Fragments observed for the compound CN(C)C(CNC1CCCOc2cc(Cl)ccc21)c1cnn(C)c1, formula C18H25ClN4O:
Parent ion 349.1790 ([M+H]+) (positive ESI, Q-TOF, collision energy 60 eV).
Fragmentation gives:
125.016, Intensität 999 C7H6Cl+
146.073, Intensität 821
145.066, Intensität 392 C10H9O+
141.011, Intensität 352 C7H6ClO+
131.050, Intensität 284 C9H7O+
117.071, Intensität 223 C9H9+
115.055, Intensität 103 C9H7+
181.043, Intensität 97 C10H10ClO+
124.088, Intensität 78 C6H10N3+
127.055, Intensität 76 C10H7+
116.063, Intensität 56 C9H8+
153.047, Intensität 47 C9H10Cl+
77.040, Intensität 41 C6H5+
128.062, Intensität 39 C10H8+
83.061, Intensität 36 C4H7N2+
91.055, Intensität 36 C7H7+
